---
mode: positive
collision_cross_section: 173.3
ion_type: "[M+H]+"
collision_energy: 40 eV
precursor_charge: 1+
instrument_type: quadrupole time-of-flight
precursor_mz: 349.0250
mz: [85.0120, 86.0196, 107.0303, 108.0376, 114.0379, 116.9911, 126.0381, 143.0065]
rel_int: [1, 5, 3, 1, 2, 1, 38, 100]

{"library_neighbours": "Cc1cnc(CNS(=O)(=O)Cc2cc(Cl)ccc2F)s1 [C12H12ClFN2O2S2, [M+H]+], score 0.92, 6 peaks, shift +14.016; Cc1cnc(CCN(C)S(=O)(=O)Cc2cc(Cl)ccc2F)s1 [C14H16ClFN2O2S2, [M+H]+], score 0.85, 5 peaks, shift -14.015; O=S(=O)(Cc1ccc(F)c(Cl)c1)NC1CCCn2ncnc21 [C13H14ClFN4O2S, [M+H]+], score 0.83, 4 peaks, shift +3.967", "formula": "C13H14ClFN2O2S2", "smiles": "Cc1nc(CNS(=O)(=O)Cc2ccc(F)c(Cl)c2)sc1C"}
